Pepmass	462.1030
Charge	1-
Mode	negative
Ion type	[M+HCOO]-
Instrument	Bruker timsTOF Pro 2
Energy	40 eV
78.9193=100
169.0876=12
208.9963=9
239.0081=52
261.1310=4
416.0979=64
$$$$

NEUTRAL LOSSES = CH2O2 (formic acid from the adduct) to 416.0979
FORMULA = C20H24BrN3O2
SMILES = Cn1cc(C(=O)NCC2(c3ccc(Br)cc3)CCOCC2)c(C2CC2)n1
